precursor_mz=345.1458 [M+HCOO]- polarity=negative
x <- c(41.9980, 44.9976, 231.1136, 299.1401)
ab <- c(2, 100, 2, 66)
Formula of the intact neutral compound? C17H20N2O3. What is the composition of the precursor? C18H21N2O5-. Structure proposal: Cc1ccc(C(=O)NCCCNC(=O)c2ccco2)cc1C. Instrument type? Orbitrap ID-X. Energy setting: NCE 20%.
